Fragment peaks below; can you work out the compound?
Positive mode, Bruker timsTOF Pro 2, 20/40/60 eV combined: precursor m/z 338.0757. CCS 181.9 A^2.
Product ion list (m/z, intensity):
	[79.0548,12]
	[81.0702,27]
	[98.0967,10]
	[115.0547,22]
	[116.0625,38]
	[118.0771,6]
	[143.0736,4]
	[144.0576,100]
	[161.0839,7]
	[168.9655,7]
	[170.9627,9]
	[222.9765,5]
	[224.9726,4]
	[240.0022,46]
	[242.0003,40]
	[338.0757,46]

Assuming [M+H]+, subtracting the adduct gives 338.0757 - 1.0073 = 337.0684 Da for the neutral.
The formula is C16H20BrNO2 (+2.0 ppm, RDBE 7).
Consistent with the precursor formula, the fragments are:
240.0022 C10H11BrNO+, loss of C6H10O
168.9655 C7H6Br+, loss of C9H15NO2
161.0839 C10H11NO+, loss of C6H10BrO
144.0576 C10H8O+, loss of C6H13BrNO
116.0625 C9H8+, loss of C7H13BrNO2
115.0547 C9H7+, loss of C7H14BrNO2
98.0967 C6H12N+, loss of C10H9BrO2
81.0702 C6H9+, loss of C10H12BrNO2
79.0548 C6H7+, loss of C10H14BrNO2
For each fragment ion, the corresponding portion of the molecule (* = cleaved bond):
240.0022 *NC(=O)C1CC1c1cccc(Br)c1
168.9655 *C(*)c1cccc(Br)c1
161.0839 *NC(=O)C1CC1c1cccc(*)c1
144.0576 *C(=O)C1CC1c1cccc(*)c1
Structure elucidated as O=C(NC1CCC(O)CC1)C1CC1c1cccc(Br)c1; its formula is C16H20BrNO2.
